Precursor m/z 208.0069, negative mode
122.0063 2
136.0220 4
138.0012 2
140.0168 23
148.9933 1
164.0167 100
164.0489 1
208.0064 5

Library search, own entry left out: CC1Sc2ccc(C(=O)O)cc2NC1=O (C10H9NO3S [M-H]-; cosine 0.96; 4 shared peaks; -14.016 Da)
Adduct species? [M-H]-
What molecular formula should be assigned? C9H7NO3S
Q: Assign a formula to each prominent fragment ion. 164.0167 C8H6NOS-, 140.0168 C6H6NOS-, 136.0220 C7H6NS-
Molecular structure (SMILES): O=C1CSc2cc(C(=O)O)ccc2N1
Which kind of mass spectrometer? Orbitrap ID-X
CE: NCE 30%
